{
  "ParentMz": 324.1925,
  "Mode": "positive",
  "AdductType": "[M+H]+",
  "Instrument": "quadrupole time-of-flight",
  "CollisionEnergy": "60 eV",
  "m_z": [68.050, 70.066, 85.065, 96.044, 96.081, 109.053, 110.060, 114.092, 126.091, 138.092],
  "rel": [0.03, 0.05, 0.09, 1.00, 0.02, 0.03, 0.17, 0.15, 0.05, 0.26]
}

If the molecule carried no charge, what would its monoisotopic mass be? 323.1845. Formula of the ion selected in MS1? C16H26N3O4+. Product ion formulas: 138.092 C8H12NO+, 126.091 C7H12NO+, 114.092 C6H12NO+, 110.060 C6H8NO+, 96.044 C5H6NO+, 85.065 C5H9O+, 70.066 C4H8N+, 68.050 C4H6N+. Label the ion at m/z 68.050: C4H6N+. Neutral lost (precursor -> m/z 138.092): C8H14N2O3. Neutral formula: C16H25N3O4. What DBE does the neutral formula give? 6. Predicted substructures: amide, lactam, alcohol. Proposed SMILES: CCCc1nc(C)c(CNC(=O)CN2CCCCC(O)C2=O)o1. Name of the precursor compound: 2-(3-hydroxy-2-oxoazepan-1-yl)-N-[(4-methyl-2-propyl-1,3-oxazol-5-yl)methyl]acetamide.
